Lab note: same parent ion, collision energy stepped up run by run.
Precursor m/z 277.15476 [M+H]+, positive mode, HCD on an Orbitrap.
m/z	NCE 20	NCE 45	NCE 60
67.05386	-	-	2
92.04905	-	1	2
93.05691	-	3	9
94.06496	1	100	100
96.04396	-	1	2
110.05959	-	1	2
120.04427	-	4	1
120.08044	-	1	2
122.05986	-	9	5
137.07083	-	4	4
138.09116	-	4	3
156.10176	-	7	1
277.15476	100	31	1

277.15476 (C15H21N2O3+) rules the low-energy spectrum, and 94.06496 (C6H8N+) rules the high-energy one.
1. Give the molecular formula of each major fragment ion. 94.06496 C6H8N+
2. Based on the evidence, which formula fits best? C15H20N2O3
3. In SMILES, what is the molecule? Cc1cc(C(=O)N2CCC(CCC(=O)O)CC2)ccn1
